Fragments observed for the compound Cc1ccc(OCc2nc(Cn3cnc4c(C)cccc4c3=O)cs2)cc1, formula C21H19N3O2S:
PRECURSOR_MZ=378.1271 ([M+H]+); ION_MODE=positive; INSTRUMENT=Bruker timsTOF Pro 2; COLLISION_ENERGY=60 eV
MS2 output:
- [77.040,11] (C6H5+)
- [91.055,93] (C7H7+)
- [93.071,29] (C7H9+)
- [105.071,15] (C8H9+)
- [110.007,100] (C5H4NS+)
- [111.014,96] (C5H5NS+)
- [112.022,35] (C5H6NS+)
- [115.055,12]
- [121.065,35] (C8H9O+)
- [129.071,16]
- [134.019,12]
- [145.066,22]
- [156.081,25]
- [157.089,15]
- [173.084,12]
- [184.076,39]
- [190.069,15] (C11H12NS+)
- [203.041,14] (C11H9NOS+)
